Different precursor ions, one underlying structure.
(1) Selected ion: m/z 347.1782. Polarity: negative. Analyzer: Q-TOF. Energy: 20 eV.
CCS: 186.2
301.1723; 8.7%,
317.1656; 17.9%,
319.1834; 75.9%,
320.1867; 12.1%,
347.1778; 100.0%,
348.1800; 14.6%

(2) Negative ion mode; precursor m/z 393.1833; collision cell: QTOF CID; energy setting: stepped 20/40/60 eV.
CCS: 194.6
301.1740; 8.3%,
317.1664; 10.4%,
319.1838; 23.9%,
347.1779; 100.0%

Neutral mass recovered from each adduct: 348.1855 from 347.1782 as [M-H]-, 348.1851 from 393.1833 as [M+HCOO]-.
1. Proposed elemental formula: C19H25FN2O3
2. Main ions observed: from the [M+HCOO]- precursor, 347.1779 C19H24FN2O3-, 319.1838 C18H24FN2O2-, 317.1664 C18H22FN2O2-, 301.1740 C18H22FN2O-
3. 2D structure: C(C(=O)NCC1(Cc2ccc(F)cc2)CC1)N1CCCCC(O)C1=O
